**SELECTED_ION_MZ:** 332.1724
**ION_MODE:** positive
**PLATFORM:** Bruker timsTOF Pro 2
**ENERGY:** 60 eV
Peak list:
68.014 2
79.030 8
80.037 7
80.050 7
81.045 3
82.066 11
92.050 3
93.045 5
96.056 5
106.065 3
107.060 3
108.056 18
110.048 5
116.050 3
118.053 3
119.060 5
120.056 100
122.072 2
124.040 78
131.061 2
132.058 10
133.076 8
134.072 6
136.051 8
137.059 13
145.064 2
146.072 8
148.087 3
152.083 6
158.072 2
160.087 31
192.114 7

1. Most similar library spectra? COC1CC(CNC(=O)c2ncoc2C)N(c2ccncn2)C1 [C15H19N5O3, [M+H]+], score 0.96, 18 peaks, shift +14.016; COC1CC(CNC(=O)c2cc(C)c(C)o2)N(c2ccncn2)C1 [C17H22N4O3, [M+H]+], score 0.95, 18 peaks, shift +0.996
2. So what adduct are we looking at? [M+H]+
3. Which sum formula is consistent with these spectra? C16H21N5O3
4. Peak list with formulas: 160.087 C9H10N3+, 124.040 C6H6NO2+, 120.056 C6H6N3+, 108.056 C5H6N3+, 82.066 C5H8N+
5. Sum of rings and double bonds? 9
6. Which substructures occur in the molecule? amide; methoxy; pyrrolidine; pyrimidine
7. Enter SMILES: CCc1ocnc1C(=O)NCC1CC(OC)CN1c1ccncn1
